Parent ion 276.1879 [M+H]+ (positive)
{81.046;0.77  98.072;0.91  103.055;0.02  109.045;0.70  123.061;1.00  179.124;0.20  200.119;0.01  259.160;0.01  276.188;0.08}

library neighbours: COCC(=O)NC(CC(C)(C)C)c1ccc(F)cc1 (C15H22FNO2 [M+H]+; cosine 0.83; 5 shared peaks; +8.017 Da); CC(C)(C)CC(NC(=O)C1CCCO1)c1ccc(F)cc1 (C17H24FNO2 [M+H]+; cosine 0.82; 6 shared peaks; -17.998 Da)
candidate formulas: C16H22FN3 (+3.1 ppm), C6H20F3N9 (+4.5 ppm), C13H26FN3S (-9.2 ppm); 7 CHNOPSFCl formulas within 10 ppm
formula: C16H22FN3
fragments: 123.061 C8H8F+, 98.072 C4H8N3+, 81.046 C4H5N2+
diagnostic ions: 109.045 = fluorobenzyl
smiles: c1(CNC(CC(C)(C)C)c2ccc(F)cc2)ncc[nH]1
instrument: Bruker timsTOF Pro 2
collision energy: 20 eV
ccs: 168.4
